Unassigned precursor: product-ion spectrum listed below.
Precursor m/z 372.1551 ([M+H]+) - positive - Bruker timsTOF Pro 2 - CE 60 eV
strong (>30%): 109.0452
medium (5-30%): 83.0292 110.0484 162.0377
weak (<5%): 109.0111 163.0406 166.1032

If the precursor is [M+H]+, then M = 372.1551 - 1.0073 = 371.1478 Da.
Elemental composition C20H22FN3OS (+2.9 ppm, RDBE 11), picked from 82 formulas within 10 ppm.
Consistent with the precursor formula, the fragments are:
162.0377 C9H8NS+, loss of C11H15FN2O
109.0452 C7H6F+, loss of C13H17N3OS; fluorobenzyl
Fragment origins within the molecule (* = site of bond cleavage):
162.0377 *CCc1nc2ccccc2s1
109.0452 *Cc1cccc(F)c1
Spectrum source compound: CCN(CC(=O)NCCc1nc2ccccc2s1)Cc1cccc(F)c1, C20H22FN3OS.
